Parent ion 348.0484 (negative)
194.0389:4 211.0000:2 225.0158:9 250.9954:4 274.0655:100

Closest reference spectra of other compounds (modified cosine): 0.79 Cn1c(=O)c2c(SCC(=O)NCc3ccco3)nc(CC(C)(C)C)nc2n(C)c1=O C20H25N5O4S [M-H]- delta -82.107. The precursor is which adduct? [M-H]-. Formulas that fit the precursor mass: C15H15N3O3S2 (+0.6 ppm), C15H7N7O4 (-0.8 ppm), C11H11F3N5O3P (+1.5 ppm), C12H16FN3O4S2 (-2.7 ppm), C8H18ClFN5O3PS (+4.7 ppm); 57 CHNOPSFCl formulas within 5 ppm. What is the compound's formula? C15H15N3O3S2. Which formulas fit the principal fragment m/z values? 250.9954 C10H7N2O2S2-, 225.0158 C9H9N2OS2-. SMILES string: C(=O)(CSc1nc2sc(C)c(C)c2c(=O)[nH]1)NCc1ccco1. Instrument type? Orbitrap ID-X. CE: NCE 30%.
